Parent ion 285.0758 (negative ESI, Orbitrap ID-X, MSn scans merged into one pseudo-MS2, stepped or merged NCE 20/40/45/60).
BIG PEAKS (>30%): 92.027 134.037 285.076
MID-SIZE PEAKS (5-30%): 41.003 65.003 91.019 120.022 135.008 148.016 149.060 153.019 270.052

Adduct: [M-H]-
Formula: C16H14O5
Groups: ketone, phenol, methoxy, benzene ring
Name: Homobutein
Smiles: COc1cc(C=CC(=O)c2ccc(O)cc2O)ccc1O
Main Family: Fabaceae
